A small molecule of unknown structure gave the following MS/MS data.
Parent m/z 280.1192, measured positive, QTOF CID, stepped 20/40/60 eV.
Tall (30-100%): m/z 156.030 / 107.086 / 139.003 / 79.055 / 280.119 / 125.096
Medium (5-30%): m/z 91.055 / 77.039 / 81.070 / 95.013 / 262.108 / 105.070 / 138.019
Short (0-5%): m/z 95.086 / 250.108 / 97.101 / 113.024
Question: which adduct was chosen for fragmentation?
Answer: [M+H]+
Question: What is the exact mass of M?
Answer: 279.1107
Question: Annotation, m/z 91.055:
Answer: C7H7+
Question: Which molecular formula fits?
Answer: C14H17NO5
Question: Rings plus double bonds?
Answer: 7
Question: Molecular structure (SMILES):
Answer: O=C(O)c1ccc(C(=O)NC2CCCC3OCCC23)o1
